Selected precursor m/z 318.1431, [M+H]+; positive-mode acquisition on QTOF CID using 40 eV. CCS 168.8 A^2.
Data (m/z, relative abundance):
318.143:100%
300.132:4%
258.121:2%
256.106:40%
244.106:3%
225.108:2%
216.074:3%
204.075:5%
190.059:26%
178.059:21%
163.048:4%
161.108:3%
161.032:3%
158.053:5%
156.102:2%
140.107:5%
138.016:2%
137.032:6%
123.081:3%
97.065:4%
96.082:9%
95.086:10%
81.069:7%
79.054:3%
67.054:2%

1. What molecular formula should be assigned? C14H18F3N3O2
2. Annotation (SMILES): C1CC(CCC(=O)O)CN(c2cc(C(F)(F)F)nc(C)n2)C1
